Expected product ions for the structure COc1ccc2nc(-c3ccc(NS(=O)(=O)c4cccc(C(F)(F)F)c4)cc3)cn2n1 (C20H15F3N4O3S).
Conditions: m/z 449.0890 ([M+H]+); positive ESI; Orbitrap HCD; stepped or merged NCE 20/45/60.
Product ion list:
# major
240.1005; 449.0884 [C20H16F3N4O3S+]
# moderate
213.0897; 239.0927 [C13H11N4O+]
# minor
225.0770 [C12H9N4O+]
